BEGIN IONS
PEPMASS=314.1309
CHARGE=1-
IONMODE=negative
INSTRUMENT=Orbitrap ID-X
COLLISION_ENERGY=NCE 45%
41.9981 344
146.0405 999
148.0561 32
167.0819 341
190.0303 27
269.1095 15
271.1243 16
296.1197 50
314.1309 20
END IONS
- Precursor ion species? [M-H]-
- Neutral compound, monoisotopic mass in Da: 315.1383
- Can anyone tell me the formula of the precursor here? C17H17FN3O2-
- Assign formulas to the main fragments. 167.0819 C8H11N2O2-, 146.0405 C9H5FN-, 41.9981 CNO-
- What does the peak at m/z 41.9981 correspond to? CNO-
- Identify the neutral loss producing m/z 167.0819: C9H6FN
- Diagnostic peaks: 41.9981 = cyanate
- Molecular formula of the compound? C17H18FN3O2
- Equivalents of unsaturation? 10
- Structural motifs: amide, benzene ring, pyridine, aryl fluoride
- Proposed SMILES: c1nc2ccc(F)cc2cc1C(=O)NC1(C(N)=O)CCCCC1
